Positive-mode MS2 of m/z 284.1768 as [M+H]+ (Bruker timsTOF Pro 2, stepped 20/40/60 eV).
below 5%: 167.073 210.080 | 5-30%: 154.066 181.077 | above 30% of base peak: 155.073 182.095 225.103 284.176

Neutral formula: C17H21N3O
What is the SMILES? CCN(C)C(=O)NC(C)c1ccc(-c2ccncc2)cc1
